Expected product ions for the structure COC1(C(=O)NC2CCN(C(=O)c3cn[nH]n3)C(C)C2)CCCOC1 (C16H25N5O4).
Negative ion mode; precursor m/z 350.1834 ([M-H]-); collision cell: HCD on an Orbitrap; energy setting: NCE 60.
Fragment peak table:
mid-size peaks (5–30 %): 55.018 [C3H3O-] / 65.998 [C3NO-] / 68.025 [C2H2N3-] / 83.050 [C5H7O-] / 96.045 [C5H6NO-] / 124.040 [C6H6NO2-] / 158.082 [C7H12NO3-] / 167.119 [C9H15N2O-] / 255.171 [C13H23N2O3-]
big peaks (> 30 %): 41.998 [CNO-] / 126.056 [C6H8NO2-] / 152.071 [C8H10NO2-] / 184.097 [C9H14NO3-] / 223.144 [C12H19N2O2-]
